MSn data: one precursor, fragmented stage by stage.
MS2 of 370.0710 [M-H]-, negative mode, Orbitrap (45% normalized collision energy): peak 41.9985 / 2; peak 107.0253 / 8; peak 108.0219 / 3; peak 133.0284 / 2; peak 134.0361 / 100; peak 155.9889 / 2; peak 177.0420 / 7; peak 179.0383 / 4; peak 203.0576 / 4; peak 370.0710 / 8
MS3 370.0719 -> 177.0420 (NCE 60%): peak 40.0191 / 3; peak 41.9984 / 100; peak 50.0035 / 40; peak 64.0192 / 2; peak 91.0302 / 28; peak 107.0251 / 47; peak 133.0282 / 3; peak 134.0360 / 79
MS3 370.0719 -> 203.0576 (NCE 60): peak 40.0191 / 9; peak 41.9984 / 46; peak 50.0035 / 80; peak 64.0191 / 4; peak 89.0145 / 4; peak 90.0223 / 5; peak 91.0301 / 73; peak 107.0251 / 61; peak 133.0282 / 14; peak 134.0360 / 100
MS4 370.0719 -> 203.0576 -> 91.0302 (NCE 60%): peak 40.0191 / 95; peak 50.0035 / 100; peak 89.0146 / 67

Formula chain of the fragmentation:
C17H13ClN5O3- -(C10H8ClNO)-> C7H5N4O2-
C17H13ClN5O3- -(C8H6ClNO)-> C9H7N4O2- -(C4H4N2O2)-> C5H3N2-
- Molecular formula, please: C17H14ClN5O3
- What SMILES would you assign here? O=C(NC1CCN(c2cccc(Cl)c2)C1=O)c1ccc2[nH]c(=O)[nH]c2n1
